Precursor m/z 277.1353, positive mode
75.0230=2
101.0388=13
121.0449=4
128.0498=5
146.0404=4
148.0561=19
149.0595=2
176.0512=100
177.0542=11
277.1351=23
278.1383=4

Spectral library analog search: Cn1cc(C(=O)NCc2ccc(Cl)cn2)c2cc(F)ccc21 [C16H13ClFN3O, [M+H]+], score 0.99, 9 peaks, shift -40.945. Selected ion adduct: [M+H]+. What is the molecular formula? C15H17FN2O2. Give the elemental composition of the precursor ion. C15H18FN2O2+. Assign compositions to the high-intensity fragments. 176.0512 C10H7FNO+; 148.0561 C9H7FN+; 128.0498 C9H6N+. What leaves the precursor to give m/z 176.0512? C5H11NO. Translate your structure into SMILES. CCOC1CN(C(=O)c2cn(C)c3ccc(F)cc23)C1. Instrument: Bruker timsTOF Pro 2. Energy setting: stepped 20/40/60 eV. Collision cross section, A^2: 164.1.
